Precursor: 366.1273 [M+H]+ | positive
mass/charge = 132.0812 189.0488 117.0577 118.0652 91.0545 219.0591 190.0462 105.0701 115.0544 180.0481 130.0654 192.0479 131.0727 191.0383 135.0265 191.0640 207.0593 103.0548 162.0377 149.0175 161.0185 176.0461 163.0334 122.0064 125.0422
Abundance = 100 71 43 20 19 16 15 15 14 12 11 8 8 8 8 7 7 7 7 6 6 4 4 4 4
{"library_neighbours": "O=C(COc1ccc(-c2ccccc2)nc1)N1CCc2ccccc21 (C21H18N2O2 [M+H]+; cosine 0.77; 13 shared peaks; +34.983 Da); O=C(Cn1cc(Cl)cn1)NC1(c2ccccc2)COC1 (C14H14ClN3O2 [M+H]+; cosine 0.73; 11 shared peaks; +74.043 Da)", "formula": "C20H19N3O2S", "smiles": "O=C(COc1ncnc2sc3c(c12)CCCC3)N1CCc2ccccc21", "instrument": "Bruker timsTOF Pro 2", "collision_energy": "60 eV", "ccs": "192.0"}
